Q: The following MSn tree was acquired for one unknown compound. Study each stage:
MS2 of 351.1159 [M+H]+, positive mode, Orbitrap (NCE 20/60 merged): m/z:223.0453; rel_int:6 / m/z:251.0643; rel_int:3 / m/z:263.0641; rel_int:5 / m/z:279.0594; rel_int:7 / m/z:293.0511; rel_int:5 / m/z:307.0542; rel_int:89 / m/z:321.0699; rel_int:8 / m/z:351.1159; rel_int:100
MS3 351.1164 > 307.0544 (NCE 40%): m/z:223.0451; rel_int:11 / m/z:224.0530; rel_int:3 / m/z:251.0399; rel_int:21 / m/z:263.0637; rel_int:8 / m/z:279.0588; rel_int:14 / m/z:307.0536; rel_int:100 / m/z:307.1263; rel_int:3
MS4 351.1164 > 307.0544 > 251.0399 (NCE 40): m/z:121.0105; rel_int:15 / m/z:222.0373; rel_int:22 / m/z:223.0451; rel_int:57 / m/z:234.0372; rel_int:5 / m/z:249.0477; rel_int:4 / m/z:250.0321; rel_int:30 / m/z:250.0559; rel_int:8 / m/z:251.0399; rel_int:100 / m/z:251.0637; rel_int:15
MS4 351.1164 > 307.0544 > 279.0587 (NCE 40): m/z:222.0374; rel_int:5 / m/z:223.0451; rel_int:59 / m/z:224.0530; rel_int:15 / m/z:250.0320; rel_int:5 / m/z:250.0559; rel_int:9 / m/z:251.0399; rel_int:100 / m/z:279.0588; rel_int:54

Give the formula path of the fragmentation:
C20H19N2O2S+ -(C3H8)-> C17H11N2O2S+ -(C2H2NO)-> C15H9NOS+
C20H19N2O2S+ -(C3H8)-> C17H11N2O2S+ -(CO)-> C16H11N2OS+
Formula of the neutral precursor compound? C20H18N2O2S. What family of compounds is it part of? Coumarins and derivatives. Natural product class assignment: Shikimates and Phenylpropanoids > Coumarins > Simple coumarins. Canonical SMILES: CCN(CC)c1ccc2cc(-c3nc4ccccc4s3)c(=O)oc2c1. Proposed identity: Coumarin 6. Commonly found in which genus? Ferula.
